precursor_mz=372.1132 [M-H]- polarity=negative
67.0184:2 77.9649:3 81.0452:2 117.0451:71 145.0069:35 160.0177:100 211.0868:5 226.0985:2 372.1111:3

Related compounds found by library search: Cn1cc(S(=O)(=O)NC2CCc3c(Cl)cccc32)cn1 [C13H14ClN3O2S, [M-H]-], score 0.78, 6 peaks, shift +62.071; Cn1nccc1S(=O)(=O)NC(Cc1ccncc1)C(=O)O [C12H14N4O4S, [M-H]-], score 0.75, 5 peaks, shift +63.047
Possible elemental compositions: C17H19N5O3S (-1.0 ppm), C17H16F5N3O (-2.3 ppm), C10H25ClN7O2PS (-3.2 ppm); 50 CHNOPSFCl formulas within 5 ppm
Molecular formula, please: C17H19N5O3S
Formula, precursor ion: C17H18N5O3S-
SMILES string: Cn1cnc(S(=O)(=O)N2CCC(C(=O)Nc3cccc(C#N)c3)CC2)c1
Name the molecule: N-(3-cyanophenyl)-1-[(1-methyl-1H-imidazol-4-yl)sulfonyl]piperidine-4-carboxamide
Which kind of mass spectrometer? Orbitrap ID-X
Energy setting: 45% (normalized)
